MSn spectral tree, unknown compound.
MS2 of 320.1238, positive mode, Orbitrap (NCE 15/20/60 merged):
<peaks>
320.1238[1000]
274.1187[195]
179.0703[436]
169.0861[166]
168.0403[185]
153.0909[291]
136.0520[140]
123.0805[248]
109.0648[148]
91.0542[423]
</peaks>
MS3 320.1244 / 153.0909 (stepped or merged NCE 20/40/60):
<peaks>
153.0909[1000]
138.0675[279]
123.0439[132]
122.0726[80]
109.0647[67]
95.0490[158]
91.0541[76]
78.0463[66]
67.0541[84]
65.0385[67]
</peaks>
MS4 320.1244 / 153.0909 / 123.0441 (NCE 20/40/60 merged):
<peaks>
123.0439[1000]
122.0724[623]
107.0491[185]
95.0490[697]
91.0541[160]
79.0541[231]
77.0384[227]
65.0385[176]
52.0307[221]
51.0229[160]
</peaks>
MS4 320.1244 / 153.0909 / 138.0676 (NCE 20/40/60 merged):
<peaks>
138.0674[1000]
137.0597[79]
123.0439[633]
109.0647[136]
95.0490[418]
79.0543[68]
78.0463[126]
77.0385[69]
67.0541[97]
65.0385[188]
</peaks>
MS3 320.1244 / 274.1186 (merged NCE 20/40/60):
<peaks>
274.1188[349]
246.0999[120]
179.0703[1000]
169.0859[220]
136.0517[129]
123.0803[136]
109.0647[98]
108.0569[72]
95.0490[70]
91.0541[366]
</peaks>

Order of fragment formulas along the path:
C15H18N3O5+, minus C6H5N3O3 gives C9H13O2+, minus C2H6 gives C7H7O2+
C15H18N3O5+, minus C6H5N3O3 gives C9H13O2+, minus CH3 gives C8H10O2+
C15H18N3O5+, minus CH2O2 gives C14H16N3O3+
Question: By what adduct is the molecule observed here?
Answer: [M+H]+
Question: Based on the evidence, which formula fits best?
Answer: C15H17N3O5
Question: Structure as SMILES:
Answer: COc1cc(C(=O)Nc2cnn(CC(=O)O)c2)cc(OC)c1C
